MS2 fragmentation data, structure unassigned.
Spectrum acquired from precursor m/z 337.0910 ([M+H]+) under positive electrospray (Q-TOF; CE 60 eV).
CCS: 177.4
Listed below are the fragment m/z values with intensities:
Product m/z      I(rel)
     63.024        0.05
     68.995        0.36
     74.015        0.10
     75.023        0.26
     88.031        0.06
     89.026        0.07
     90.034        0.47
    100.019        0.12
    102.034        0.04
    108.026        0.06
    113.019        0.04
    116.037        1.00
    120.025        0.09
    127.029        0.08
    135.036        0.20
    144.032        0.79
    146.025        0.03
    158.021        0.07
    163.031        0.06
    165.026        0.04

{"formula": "C15H11F3N4O2", "smiles": "FC(F)(F)c1nc(-c2ccc(-c3nc(CC4CC4)no3)cc2)no1", "name": "3-{4-[3-(cyclopropylmethyl)-1,2,4-oxadiazol-5-yl]phenyl}-5-(trifluoromethyl)-1,2,4-oxadiazole"}
